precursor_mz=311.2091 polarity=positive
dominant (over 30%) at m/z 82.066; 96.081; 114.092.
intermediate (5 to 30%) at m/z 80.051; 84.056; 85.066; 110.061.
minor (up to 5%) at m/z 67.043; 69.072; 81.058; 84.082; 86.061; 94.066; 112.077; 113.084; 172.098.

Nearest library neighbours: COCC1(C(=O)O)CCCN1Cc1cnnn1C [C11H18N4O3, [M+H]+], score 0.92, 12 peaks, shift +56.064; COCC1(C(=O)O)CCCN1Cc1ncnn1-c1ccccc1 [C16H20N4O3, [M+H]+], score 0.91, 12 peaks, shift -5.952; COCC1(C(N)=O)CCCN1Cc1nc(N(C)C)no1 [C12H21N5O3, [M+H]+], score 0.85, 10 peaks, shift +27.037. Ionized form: [M+H]+. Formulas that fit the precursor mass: C15H26N4O3 (+4.3 ppm), C15H26F4N2 (-4.5 ppm), C9H27N8O2P (+7.6 ppm), C14H30O7 (+8.6 ppm), C12H28ClFN6 (-9.6 ppm); 15 CHNOPSFCl formulas within 10 ppm. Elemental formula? C15H26N4O3. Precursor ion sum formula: C15H27N4O3+. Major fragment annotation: 114.092 C6H12NO+; 96.081 C6H10N+; 85.066 C5H9O+; 84.056 C3H6N3+; 82.066 C5H8N+. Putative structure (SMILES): COCC1(C(=O)OC(C)(C)C)CCCN1Cc1cnnn1C. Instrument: Bruker timsTOF Pro 2. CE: 60 eV. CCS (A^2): 170.6.
